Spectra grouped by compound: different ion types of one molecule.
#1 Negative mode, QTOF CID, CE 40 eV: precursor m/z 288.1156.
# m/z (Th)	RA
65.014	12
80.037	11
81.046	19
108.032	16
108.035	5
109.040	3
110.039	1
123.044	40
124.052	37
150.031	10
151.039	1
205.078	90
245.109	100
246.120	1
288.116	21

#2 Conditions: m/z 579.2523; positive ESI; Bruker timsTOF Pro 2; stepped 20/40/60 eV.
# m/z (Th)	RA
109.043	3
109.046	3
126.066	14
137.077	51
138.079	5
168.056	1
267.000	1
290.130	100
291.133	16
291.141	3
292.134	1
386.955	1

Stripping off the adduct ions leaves 289.1229 from 288.1156 as [M-H]-; 289.1225 from 579.2523 as [2M+H]+.
Best-fit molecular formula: C15H16FN3O2
Write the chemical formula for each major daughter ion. from the [2M+H]+ precursor, 290.130 C15H17FN3O2+, 137.077 C9H10F+, 126.066 C5H8N3O+
Name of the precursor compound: 2-(4-fluorophenyl)-2-methyl-N-(6-methyl-2-oxo-1,2-dihydropyrimidin-4-yl)propanamide
Output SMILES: Cc1cc(NC(=O)C(C)(C)c2ccc(F)cc2)nc(=O)[nH]1
